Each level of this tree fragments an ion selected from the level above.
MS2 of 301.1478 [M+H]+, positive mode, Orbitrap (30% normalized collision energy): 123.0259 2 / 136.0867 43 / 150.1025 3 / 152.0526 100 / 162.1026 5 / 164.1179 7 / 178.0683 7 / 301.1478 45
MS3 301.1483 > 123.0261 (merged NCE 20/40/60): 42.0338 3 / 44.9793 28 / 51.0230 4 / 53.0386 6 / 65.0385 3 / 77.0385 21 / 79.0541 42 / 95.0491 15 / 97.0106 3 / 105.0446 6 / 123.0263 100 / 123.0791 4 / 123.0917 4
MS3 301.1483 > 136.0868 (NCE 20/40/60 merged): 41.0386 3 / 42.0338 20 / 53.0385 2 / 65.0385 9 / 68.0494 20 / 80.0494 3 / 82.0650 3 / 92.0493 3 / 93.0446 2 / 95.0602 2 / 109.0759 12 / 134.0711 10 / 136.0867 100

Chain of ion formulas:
C16H21N4S+ -(C9H14N4)-> C7H7S+
C16H21N4S+ -(C9H11NS)-> C7H10N3+
formula: C16H20N4S
smiles: Cc1ncnc(N2CC(N3CCc4sccc4C3)C2)c1C
